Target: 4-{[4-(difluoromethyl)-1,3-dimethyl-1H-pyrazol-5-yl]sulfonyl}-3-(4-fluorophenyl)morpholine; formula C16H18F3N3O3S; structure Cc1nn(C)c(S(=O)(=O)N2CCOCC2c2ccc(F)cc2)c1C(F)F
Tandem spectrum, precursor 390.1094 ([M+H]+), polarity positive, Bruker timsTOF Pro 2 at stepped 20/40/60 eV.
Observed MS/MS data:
- 104.0312 ... 50
- 122.0842 ... 43
- 127.0670 ... 54 <C6H8FN2+>
- 131.0421 ... 55 <C5H5F2N2+>
- 147.0733 ... 105 <C6H9F2N2+>
- 148.0877 ... 64
- 159.0733 ... 155
- 205.0446 ... 39
- 209.0199 ... 53
- 232.0554 ... 407
- 252.0618 ... 226
- 390.1099 ... 999 <C16H19F3N3O3S+>
Collision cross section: 173.7
